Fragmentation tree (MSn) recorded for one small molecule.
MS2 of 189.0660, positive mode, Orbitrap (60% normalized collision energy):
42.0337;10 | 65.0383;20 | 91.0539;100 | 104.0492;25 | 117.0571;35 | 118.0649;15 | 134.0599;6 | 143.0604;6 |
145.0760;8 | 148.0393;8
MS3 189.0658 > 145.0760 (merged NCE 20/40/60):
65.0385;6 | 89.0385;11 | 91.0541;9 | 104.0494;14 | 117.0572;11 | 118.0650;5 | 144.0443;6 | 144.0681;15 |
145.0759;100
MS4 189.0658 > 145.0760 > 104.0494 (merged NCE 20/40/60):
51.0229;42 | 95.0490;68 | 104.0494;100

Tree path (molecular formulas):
C10H9N2O2+ -(CO2)-> C9H9N2+ -(C2H3N)-> C7H6N+
How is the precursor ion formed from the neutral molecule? [M+H]+
Formula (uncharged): C10H8N2O2
Structure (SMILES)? O=C(O)c1ccc(-n2ccnc2)cc1
Identity: 4-(1H-Imidazol-1-yl)benzoic acid
